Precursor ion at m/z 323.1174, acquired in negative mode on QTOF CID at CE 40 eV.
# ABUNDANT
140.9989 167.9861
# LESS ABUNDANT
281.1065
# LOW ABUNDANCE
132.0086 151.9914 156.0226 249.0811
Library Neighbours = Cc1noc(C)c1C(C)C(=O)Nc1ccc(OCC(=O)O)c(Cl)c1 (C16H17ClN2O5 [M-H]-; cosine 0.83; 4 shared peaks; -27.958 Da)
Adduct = [M-H]-
Formula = C16H21ClN2O3
Fragments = 281.1065 C14H18ClN2O2-, 167.9861 C7H3ClNO2-, 156.0226 C7H7ClNO-
Name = N-(5-chloro-2-methoxyphenyl)-2-cyclopentyl-2-acetamidoacetamide
Smiles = COc1ccc(Cl)cc1NC(=O)C(NC(C)=O)C1CCCC1
